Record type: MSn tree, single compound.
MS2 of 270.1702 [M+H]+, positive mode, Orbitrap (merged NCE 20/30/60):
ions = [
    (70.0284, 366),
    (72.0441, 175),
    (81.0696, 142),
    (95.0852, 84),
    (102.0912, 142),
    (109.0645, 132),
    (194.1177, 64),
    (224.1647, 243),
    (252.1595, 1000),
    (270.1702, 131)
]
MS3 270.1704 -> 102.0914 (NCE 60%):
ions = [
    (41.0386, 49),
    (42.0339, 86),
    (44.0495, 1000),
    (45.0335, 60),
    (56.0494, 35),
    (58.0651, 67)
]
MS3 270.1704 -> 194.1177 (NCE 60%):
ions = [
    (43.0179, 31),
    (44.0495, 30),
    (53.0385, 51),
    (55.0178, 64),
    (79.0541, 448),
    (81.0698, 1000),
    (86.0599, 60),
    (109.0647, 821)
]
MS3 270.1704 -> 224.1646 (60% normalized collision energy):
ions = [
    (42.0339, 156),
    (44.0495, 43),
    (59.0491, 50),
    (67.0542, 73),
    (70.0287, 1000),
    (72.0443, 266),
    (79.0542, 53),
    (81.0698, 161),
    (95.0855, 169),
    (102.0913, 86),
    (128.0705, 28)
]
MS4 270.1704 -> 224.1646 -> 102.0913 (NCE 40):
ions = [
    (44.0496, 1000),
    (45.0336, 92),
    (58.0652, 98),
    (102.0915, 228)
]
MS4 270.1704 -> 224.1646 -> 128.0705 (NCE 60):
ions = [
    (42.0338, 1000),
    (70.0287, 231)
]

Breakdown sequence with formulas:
C14H24NO4+ -(C9H12O3)-> C5H12NO+
C14H24NO4+ -(C3H8O2)-> C11H16NO2+
C14H24NO4+ -(CH2O2)-> C13H22NO2+ -(C8H10O)-> C5H12NO+
C14H24NO4+ -(CH2O2)-> C13H22NO2+ -(C7H12)-> C6H10NO2+
{"formula": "C14H23NO4", "smiles": "C1(C)COCCN1C(=O)CC1(CC(=O)O)CCCC1"}
